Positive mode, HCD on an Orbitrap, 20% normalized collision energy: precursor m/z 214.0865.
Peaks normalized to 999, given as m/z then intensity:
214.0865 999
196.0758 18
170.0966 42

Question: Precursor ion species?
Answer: [M+H]+
Question: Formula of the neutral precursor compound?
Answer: C13H11NO2
Question: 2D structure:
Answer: Cc1c(C(=O)O)cccc1-c1ccccn1
